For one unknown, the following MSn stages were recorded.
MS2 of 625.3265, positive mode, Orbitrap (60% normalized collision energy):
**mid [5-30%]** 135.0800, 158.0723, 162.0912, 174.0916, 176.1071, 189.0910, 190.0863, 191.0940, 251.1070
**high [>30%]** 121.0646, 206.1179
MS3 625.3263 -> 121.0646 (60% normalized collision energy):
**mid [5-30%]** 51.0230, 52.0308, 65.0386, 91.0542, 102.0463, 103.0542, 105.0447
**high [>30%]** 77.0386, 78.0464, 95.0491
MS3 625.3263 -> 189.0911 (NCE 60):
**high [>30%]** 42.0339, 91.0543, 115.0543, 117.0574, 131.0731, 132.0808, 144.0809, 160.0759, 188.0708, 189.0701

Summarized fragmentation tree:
C38H45N2O6+ -(C30H36N2O5)-> C8H9O+
C38H45N2O6+ -(C26H32N2O4)-> C12H13O2+
Adduct: [M+H]+
Formula: C38H44N2O6
Class: Isoquinolines and derivatives / Benzylisoquinolines
Smiles: COc1ccc(CC2c3cc(Oc4cc(CC5c6cc(OC)c(OC)cc6CCN5C)ccc4O)c(OC)cc3CCN2C)cc1
Name: Neferine
Main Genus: Nelumbo
